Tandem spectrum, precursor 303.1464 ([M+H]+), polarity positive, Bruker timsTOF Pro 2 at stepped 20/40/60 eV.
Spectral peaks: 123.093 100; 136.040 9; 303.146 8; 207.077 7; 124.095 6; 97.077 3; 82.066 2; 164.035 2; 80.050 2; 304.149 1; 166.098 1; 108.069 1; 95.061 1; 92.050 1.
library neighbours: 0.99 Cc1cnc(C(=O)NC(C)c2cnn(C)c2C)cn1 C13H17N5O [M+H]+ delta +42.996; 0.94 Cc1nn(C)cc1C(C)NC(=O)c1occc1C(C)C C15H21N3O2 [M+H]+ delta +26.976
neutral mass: 302.1379
formula: C15H18N4O3
fragments: 207.077 C10H11N2O3+, 136.040 C7H6NO2+, 123.093 C7H11N2+
rdbe: 9
groups: ester, amide, methoxy, pyridine, pyrazole
smiles: COC(=O)c1ccc(C(=O)NC(C)c2cnn(C)c2C)nc1
name: methyl 6-{[1-(1,5-dimethyl-1H-pyrazol-4-yl)ethyl]carbamoyl}pyridine-3-carboxylate
